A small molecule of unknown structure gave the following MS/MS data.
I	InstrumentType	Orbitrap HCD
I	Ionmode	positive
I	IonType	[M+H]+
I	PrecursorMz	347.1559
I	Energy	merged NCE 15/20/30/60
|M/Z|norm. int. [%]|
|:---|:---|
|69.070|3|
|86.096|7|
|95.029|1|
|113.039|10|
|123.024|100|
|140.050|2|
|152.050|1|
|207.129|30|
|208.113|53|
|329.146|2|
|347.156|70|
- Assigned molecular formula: C19H20F2N2O2
- Identify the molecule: 3-fluoro-N-{3-[(3-fluorobenzoyl)amino]-2,2-dimethylpropyl}benzamide
- SMILES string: CC(C)(CNC(=O)c1cccc(F)c1)CNC(=O)c1cccc(F)c1
